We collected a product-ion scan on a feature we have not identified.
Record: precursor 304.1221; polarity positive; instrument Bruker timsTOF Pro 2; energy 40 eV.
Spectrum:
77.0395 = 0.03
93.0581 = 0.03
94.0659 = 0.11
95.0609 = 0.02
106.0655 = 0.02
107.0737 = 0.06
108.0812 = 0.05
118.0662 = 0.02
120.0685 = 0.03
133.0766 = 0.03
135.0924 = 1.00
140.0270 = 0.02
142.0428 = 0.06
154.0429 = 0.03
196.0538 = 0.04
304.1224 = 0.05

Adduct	[M+H]+
Precursor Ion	C16H19ClN3O+
Fragments	142.0428 C7H9ClN+; 135.0924 C8H11N2+; 94.0659 C6H8N+
Formula	C16H18ClN3O
Rdbe	9
Groups	amide, benzene ring, pyrazole, aryl chloride
Smiles	Cc1ccc(NC(=O)C2CCc3cnn(C)c3C2)cc1Cl
Name	N-(3-chloro-4-methylphenyl)-1-methyl-4,5,6,7-tetrahydro-1H-indazole-6-carboxamide
